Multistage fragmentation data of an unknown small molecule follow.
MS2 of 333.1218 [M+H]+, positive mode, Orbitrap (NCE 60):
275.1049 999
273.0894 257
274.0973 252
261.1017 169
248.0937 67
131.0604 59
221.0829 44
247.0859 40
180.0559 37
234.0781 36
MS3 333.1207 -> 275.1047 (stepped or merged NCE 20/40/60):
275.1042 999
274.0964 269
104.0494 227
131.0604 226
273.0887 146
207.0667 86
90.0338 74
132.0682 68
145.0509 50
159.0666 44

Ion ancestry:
C16H13N8O+ -(CH2N2O)-> C15H11N6+
Q: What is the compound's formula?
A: C16H12N8O
Q: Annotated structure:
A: Cc1nc2ccc(-n3c(-c4nonc4N)nc4cnccc43)cc2[nH]1
